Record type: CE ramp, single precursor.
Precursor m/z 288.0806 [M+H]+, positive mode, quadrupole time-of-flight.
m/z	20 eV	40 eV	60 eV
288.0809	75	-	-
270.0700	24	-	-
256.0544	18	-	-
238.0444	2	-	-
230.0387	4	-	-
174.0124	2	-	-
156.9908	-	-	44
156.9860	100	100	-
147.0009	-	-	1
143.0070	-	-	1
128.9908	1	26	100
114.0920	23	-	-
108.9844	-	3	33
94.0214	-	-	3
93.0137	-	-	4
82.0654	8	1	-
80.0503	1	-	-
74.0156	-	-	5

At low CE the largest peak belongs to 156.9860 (C7H3ClFO+); by high CE, 128.9908 (C6H3ClF+) is largest.
1. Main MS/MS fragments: 270.0700 C13H14ClFNO2+; 256.0544 C12H12ClFNO2+; 156.9860 C7H3ClFO+; 128.9908 C6H3ClF+; 114.0920 C6H12NO+; 108.9844 C6H2Cl+
2. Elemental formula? C13H15ClFNO3
3. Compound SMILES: COC1CC(CO)N(C(=O)c2cccc(F)c2Cl)C1
